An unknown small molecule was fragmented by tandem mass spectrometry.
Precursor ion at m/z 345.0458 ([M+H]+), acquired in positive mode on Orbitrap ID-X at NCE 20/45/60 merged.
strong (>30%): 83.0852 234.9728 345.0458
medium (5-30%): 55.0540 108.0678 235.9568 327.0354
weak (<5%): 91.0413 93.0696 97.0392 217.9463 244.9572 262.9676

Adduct [M+H]+ -> M = 345.0458 - 1.0073 = 344.0385 Da
Elemental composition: C13H17IN2O, -0.1 ppm, RDBE 6.
Fragment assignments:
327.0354 C13H16IN2+, loss of water (H2O)
234.9728 C6H8IN2+, loss of C7H10O
108.0678 C6H8N2+, loss of C7H10IO
83.0852 C6H11+, loss of C7H7IN2O
55.0540 C4H7+, loss of C9H11IN2O
Proposed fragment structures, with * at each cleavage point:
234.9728 *Nc1ccc(I)c(C)n1
108.0678 *Nc1ccc(*)c(C)n1
83.0852 *C1CCCCC1
Solution: N-(5-iodo-6-methylpyridin-2-yl)cyclohexanecarboxamide (C13H17IN2O), SMILES Cc1nc(NC(=O)C2CCCCC2)ccc1I.
Isomeric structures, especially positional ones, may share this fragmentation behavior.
